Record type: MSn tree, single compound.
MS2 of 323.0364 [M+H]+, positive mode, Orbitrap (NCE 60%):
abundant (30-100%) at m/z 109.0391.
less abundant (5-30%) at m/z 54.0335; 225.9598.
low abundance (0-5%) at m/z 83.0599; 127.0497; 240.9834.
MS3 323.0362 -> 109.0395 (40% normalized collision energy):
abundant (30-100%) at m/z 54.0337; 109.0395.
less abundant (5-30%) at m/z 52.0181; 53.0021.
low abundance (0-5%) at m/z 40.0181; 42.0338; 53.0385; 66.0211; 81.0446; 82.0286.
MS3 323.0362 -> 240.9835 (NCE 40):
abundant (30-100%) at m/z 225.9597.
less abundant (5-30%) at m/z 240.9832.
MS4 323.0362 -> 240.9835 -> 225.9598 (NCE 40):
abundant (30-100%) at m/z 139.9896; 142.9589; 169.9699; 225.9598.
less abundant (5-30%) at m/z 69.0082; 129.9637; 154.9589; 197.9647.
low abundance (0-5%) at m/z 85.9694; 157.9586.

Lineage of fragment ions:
C13H12ClN4O2S+ -(C8H7ClN2OS)-> C5H5N2O+
C13H12ClN4O2S+ -(C4H6N2)-> C9H6ClN2O2S+ -(CH3)-> C8H3ClN2O2S+
Molecular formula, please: C13H11ClN4O2S
Inferred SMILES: COc1ccc(Cl)c2sc(NC(=O)c3ccnn3C)nc12
